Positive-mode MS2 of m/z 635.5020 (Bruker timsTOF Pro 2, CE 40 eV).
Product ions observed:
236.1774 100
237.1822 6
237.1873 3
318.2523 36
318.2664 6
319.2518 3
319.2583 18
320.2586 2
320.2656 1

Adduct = [2M+H]+
Precursor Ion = C38H63N6O2+
Formula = C19H31N3O
Smiles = C1CCCCC1n1ccc(C(=O)N2CCC(CC(C)(C)C)C2)n1
Name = 1-cyclohexyl-3-[3-(2,2-dimethylpropyl)pyrrolidine-1-carbonyl]-1H-pyrazole
